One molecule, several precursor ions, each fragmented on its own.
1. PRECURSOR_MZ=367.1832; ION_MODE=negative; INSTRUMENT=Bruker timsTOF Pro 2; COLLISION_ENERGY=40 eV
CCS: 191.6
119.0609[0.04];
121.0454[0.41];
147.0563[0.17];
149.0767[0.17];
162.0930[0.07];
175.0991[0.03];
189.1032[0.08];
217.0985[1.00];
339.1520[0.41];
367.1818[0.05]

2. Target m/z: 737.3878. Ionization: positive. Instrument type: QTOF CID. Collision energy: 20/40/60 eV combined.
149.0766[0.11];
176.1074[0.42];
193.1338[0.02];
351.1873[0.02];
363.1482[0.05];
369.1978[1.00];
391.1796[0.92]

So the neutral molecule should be 368.1905 from 367.1832 as [M-H]-, 368.1903 from 737.3878 as [2M+H]+.
{"formula": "C22H25FN2O2", "fragments": "from the [M-H]- precursor, 339.1520 C20H20FN2O2-, 217.0985 C12H13N2O2-, 149.0767 C10H10F-, 147.0563 C8H7N2O-, 121.0454 C8H6F-", "smiles": "CC(C)C(=O)Nc1cccc(CNC(=O)C2(c3cccc(F)c3)CCC2)c1"}
